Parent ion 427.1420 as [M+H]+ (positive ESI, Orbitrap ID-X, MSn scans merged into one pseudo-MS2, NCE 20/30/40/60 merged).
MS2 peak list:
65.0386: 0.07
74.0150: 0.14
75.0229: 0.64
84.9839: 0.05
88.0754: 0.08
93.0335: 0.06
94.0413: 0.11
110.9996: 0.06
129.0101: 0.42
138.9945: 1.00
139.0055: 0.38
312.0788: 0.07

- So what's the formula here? C23H23ClN2O4
- Can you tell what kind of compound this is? Indoles and derivatives / Benzoylindoles
- Proposed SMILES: COc1ccc2c(c1)c(CC(=O)N1CCOCC1)c(C)n2C(=O)c1ccc(Cl)cc1
